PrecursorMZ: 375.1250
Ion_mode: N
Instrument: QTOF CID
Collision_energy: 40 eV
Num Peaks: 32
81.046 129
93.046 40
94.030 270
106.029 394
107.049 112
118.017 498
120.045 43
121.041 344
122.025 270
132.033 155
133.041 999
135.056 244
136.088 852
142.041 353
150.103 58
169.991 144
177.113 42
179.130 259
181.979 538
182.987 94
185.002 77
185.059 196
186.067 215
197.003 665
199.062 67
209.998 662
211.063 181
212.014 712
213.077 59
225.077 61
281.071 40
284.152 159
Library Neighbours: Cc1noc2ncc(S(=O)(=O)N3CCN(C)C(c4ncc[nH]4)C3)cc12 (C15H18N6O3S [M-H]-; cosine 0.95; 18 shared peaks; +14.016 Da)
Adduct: [M-H]-
Formula: C16H20N6O3S
Precursor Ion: C16H19N6O3S-
Smiles: CCN1CCN(S(=O)(=O)c2cnc3onc(C)c3c2)CC1c1ncc[nH]1
Name: 1-ethyl-2-(1H-imidazol-2-yl)-4-({3-methyl-[1,2]oxazolo[5,4-b]pyridin-5-yl}sulfonyl)piperazine
